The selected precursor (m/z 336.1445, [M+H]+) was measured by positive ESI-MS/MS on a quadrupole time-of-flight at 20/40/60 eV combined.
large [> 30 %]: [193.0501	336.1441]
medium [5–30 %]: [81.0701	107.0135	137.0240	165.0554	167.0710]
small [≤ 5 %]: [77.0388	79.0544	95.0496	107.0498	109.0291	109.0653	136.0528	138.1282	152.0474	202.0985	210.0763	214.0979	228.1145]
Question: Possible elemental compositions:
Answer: C13H18ClN9 (-0.4 ppm), C17H21NO6 (+1.0 ppm), C12H22ClF4N3O (-4.6 ppm), C10H18FN7O5 (+5.6 ppm), C14H26Cl2F3N (-6.6 ppm); 50 CHNOPSFCl formulas within 10 ppm
Question: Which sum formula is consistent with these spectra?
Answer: C17H21NO6
Question: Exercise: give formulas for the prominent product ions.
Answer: 214.0979 C14H14O2+, 193.0501 C10H9O4+, 167.0710 C9H11O3+, 165.0554 C9H9O3+, 137.0240 C7H5O3+, 107.0135 C6H3O2+, 81.0701 C6H9+, 79.0544 C6H7+
Question: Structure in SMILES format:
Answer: COc1cc(C(=O)NC2CCC(C(=O)O)CC2)cc2c1OCCO2
